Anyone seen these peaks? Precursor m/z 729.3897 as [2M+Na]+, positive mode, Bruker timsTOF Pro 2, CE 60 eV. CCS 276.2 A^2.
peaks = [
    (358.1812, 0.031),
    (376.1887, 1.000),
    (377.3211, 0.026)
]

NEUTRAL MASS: 353.1991
FORMULA: C22H27NO3
PRECURSOR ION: C44H54N2NaO6+
